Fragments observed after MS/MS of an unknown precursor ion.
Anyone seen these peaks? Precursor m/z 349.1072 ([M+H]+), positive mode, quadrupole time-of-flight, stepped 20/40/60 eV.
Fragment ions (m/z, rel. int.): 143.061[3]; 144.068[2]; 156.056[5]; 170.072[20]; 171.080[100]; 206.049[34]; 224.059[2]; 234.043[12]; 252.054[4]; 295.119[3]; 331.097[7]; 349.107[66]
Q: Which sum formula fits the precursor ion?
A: C16H18ClN4O3+
Q: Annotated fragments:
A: 331.097 C16H16ClN4O2+, 234.043 C11H9ClN3O+, 206.049 C10H9ClN3+, 170.072 C10H8N3+, 156.056 C9H6N3+
Q: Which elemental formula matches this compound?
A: C16H17ClN4O3
Q: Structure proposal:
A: Cc1cc(C)n(-c2ccc(Cl)c(C(=O)N3CCC(C(=O)O)C3)n2)n1
